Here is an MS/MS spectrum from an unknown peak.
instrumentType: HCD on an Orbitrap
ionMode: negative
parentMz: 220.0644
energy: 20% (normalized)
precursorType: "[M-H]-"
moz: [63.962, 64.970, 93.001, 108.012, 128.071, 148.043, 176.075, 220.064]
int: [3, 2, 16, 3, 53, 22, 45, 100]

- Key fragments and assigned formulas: 176.075 C7H14NO2S-; 148.043 C5H10NO2S-; 128.071 C6H10NO2-; 108.012 C2H6NO2S-; 93.001 C2H5O2S-
- What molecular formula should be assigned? C8H15NO4S
- What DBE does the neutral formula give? 2
- Substructures: carboxylic acid, sulfonamide, piperidine
- Which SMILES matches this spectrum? CCS(=O)(=O)N1CCC(C(=O)O)CC1
